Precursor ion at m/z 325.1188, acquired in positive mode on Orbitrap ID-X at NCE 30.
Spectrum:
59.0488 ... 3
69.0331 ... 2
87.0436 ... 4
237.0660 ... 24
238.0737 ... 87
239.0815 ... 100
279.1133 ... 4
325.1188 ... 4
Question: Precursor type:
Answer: [M+H]+
Question: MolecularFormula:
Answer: C18H16N2O4
Question: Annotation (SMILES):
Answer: CC(C)(Oc1cc2c(cc1-c1cncc(C#N)c1)CCO2)C(=O)O
